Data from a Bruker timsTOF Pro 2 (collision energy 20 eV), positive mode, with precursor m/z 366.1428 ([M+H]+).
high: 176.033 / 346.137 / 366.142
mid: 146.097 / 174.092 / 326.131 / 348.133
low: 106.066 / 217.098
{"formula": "C18H18F3N3O2", "smiles": "Cn1cc(C(=O)NC2CCCN(c3ccccc3)C2=O)c(C(F)(F)F)c1"}
